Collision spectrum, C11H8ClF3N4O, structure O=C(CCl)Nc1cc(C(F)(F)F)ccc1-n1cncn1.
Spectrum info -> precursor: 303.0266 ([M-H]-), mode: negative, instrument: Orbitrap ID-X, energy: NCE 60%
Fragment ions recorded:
ProductMz|Relative intensity|ion
68.0248|100|C2H2N3-
200.0430|43|
185.0319|15|
210.0274|15|C9H3F3N3-
